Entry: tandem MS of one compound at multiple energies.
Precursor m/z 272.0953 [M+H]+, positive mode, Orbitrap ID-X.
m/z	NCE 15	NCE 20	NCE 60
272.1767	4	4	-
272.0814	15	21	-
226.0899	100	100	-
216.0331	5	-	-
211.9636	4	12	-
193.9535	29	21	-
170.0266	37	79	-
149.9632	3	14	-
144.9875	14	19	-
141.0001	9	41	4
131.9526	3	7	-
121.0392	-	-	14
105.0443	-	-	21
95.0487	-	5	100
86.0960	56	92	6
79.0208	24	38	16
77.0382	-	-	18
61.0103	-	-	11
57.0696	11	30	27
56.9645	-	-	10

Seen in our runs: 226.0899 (C11H16NO2S+) tops the low-energy scan, 95.0487 (C6H7O+) tops the high-energy scan.
Major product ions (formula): 226.0899 C11H16NO2S+, 170.0266 C7H8NO2S+, 141.0001 C6H5O2S+, 95.0487 C6H7O+, 86.0960 C5H12N+, 77.0382 C6H5+, 57.0696 C4H9+. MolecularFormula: C12H17NO4S. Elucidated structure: CC(C)CN(CC(=O)O)S(=O)(=O)c1ccccc1.
